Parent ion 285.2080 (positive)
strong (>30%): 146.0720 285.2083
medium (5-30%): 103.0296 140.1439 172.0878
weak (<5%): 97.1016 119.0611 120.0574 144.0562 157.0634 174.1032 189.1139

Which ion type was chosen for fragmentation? [M+H]+. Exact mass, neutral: 284.2001. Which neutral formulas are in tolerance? C17H24N4 (+2.2 ppm), C16H29ClN2 (-4.2 ppm), C11H26F2N4O2 (-5.8 ppm), C14H28N4S (-9.7 ppm); 7 CHNOPSFCl formulas within 10 ppm. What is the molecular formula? C17H24N4. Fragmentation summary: 174.1032 C10H12N3+, 172.0878 C10H10N3+, 146.0720 C8H8N3+, 140.1439 C9H18N+, 103.0296 C6H3N2+. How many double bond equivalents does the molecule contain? 8. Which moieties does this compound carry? tertiary amine; nitrile; pyridine; piperazine. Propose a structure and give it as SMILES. C1CCCC(CN2CCN(c3cc(C#N)ccn3)CC2)C1. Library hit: 2-[4-(cyclohexylmethyl)piperazin-1-yl]pyridine-4-carbonitrile. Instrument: Bruker timsTOF Pro 2. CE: stepped 20/40/60 eV. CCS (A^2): 178.7.
